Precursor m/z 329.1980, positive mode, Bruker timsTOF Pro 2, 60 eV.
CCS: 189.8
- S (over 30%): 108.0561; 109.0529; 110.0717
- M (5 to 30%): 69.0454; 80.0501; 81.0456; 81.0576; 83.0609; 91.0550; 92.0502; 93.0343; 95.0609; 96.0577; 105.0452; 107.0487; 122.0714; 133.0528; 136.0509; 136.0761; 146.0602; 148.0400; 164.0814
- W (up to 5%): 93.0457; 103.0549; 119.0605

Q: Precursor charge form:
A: [M+H]+
Q: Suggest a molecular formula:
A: C18H24N4O2
Q: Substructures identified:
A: lactam, aniline nitrogen, benzene ring, pyrazole
Q: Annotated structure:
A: CC(C)COc1cccc(NC2CCN(c3cnn(C)c3)C2=O)c1
